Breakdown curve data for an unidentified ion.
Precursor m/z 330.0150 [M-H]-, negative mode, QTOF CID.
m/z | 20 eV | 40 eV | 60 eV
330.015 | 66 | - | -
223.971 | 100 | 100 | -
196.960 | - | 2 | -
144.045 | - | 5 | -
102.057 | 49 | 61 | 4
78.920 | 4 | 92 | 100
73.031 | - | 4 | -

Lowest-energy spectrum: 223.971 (C9H7BrNO-) on top. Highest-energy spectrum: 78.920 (Br-) on top.
FRAGMENTS: 223.971 C9H7BrNO-; 102.057 C4H8NO2-; 78.920 Br-
FORMULA: C13H15BrFNO3
SMILES: CC(CNC(=O)CCc1ccc(Br)cc1F)C(=O)O
